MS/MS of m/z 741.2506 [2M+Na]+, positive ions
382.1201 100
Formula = C18H21N3O3S
Instrument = Bruker timsTOF Pro 2
Collision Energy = 40 eV
Ccs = 265.6
